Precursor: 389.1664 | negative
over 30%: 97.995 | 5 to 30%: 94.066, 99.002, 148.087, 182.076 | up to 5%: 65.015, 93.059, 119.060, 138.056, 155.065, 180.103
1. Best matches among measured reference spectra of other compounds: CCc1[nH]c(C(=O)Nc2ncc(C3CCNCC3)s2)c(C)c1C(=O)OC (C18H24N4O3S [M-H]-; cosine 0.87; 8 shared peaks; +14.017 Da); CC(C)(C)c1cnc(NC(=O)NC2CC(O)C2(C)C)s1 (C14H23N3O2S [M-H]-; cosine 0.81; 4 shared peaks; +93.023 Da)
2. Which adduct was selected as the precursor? [M-H]-
3. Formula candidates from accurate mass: C19H26N4O3S (+2.9 ppm), C18H28ClFN2O4 (+3.9 ppm), C15H22N10OS (+9.7 ppm); 105 CHNOPSFCl formulas within 10 ppm
4. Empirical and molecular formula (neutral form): C19H26N4O3S
5. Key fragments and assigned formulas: 182.076 C8H12N3S-, 180.103 C10H14NO2-, 155.065 C7H11N2S-, 119.060 C7H7N2-, 99.002 C3H3N2S-, 97.995 C3H2N2S-, 94.066 C6H8N-, 93.059 C6H7N-
6. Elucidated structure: Cc1[nH]c(C(=O)Nc2ncc(C3CCNCC3)s2)c(C)c1C(=O)OC(C)C
7. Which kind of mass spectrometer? Bruker timsTOF Pro 2
8. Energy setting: 60 eV
9. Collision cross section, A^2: 208.5
